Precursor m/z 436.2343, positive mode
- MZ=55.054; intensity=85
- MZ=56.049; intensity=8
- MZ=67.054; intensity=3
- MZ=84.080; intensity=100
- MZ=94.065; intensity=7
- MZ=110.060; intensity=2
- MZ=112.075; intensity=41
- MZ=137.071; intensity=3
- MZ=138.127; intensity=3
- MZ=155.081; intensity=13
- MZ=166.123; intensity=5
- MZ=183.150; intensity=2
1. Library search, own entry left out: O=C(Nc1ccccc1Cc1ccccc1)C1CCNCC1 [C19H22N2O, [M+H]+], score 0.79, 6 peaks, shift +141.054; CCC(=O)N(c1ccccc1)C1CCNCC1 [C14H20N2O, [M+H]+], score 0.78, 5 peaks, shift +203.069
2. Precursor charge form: [M+H]+
3. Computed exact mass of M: 435.2270
4. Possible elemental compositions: C24H29N5O3 (0.0 ppm), C18H30N9O2P (+2.3 ppm), C13H31F2N7O7 (+4.0 ppm), C20H37NO7S (-4.7 ppm); 46 CHNOPSFCl formulas within 5 ppm
5. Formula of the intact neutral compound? C24H29N5O3
6. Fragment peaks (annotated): 166.123 C10H16NO+; 155.081 C7H11N2O2+; 138.127 C9H16N+; 112.075 C6H10NO+; 94.065 C6H8N+; 84.080 C5H10N+; 56.049 C3H6N+; 55.054 C4H7+
7. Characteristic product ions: 84.080 = tetrahydropyridinium (piperidine type)
8. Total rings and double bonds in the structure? 13
9. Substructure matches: amide; urea; benzene ring; piperidine
10. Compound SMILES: O=C(Nc1ccccc1)Nc1ccc(NC(=O)N2CCCC(C(=O)NCC3CC3)C2)cc1
11. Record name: N3-(CYCLOPROPYLMETHYL)-N1-{4-[(PHENYLCARBAMOYL)AMINO]PHENYL}PIPERIDINE-1,3-DICARBOXAMIDE
12. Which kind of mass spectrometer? Orbitrap ID-X
13. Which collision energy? NCE 60
